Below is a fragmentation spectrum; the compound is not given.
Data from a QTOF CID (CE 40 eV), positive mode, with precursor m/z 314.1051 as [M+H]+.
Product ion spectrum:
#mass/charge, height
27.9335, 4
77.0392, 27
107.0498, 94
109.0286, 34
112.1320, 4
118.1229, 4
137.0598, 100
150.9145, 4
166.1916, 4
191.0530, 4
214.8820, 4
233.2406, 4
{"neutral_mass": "313.0984", "precursor_ion": "C14H20NO5S+", "fragments": "137.0598 C8H9O2+, 109.0286 C6H5O2+, 107.0498 C7H7O+", "diagnostic_ions": "77.0392 = phenyl", "formula": "C14H19NO5S", "rdbe": "6", "groups": "amide, methoxy, benzene ring", "smiles": "COc1ccc(OCC(=O)NCC2CCS(=O)(=O)C2)cc1"}
